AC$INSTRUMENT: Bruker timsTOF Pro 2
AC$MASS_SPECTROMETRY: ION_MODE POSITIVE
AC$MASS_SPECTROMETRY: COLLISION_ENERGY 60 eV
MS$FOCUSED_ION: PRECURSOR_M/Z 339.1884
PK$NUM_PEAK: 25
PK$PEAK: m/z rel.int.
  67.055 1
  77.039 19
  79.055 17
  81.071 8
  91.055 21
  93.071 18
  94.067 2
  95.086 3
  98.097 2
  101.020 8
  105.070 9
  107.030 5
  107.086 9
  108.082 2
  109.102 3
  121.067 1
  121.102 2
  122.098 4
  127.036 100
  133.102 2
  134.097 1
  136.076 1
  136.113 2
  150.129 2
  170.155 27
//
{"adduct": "[M+H]+", "formula": "C18H24F2N2O2", "precursor_ion": "C18H25F2N2O2+", "fragments": "170.155 C10H20NO+; 127.036 C7H5F2+; 105.070 C8H9+; 81.071 C6H9+; 79.055 C6H7+", "groups": "alcohol; urea; benzene ring; piperidine; aryl fluoride", "name": "N-[(2,5-difluorophenyl)methyl]-9-hydroxy-3-azaspiro[5.5]undecane-3-carboxamide", "smiles": "C1CN(C(=O)NCc2cc(F)ccc2F)CCC12CCC(O)CC2"}
